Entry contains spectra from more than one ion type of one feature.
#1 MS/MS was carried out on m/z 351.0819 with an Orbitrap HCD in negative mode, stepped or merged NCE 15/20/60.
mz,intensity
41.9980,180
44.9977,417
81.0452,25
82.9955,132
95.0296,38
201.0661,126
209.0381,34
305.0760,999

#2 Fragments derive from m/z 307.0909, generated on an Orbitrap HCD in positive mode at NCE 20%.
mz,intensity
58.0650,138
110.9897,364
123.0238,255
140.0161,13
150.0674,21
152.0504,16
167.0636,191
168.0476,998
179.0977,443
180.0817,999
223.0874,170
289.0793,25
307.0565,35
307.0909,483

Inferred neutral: 306.0837 from 351.0819 as [M+HCOO]-, 306.0836 from 307.0909 as [M+H]+
1. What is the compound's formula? C15H15FN2O2S
2. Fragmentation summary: from the [M+HCOO]- precursor, 305.0760 C15H14FN2O2S-, 201.0661 C11H9N2O2-, 95.0296 C6H4F-, 82.9955 C4H3S-, 41.9980 CNO-
3. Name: N-(3-{[(2-fluorophenyl)carbonyl]amino}propyl)thiophene-2-carboxamide
4. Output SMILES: O=C(NCCCNC(=O)c1ccccc1F)c1cccs1
